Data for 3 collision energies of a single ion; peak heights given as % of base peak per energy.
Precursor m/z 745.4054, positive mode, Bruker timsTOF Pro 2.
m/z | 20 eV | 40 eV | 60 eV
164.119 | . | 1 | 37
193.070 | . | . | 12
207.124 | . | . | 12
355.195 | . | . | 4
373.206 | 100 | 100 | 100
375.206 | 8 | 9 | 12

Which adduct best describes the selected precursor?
[2M+H]+
Fragment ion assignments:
373.206 C20H29N4OS+; 207.124 C10H15N4O+; 193.070 C11H13OS+; 164.119 C9H14N3+
Give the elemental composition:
C20H28N4OS
Structure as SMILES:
O=C(NCCc1nnc2n1CCCCC2)c1cc2c(s1)CCCCCC2
